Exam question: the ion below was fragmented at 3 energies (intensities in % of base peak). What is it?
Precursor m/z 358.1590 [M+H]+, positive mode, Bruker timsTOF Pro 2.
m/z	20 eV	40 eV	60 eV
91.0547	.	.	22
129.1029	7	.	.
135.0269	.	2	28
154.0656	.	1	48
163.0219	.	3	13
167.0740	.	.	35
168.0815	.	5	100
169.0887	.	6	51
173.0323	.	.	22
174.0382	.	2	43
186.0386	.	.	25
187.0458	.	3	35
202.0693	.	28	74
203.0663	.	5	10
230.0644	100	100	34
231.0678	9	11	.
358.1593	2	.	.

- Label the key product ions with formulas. 230.0644 C13H12NOS+, 203.0663 C11H11N2S+, 202.0693 C12H12NS+, 187.0458 C11H9NS+, 186.0386 C11H8NS+, 174.0382 C10H8NS+, 163.0219 C9H7OS+, 135.0269 C8H7S+
- Formula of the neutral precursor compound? C19H23N3O2S
- What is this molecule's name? 1-methyl-4-[2-(1H-pyrrol-1-yl)-4,5,6,7-tetrahydro-1-benzothiophene-3-carbonyl]-1,4-diazepan-2-one
- SMILES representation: CN1CCCN(C(=O)c2c(-n3cccc3)sc3c2CCCC3)CC1=O
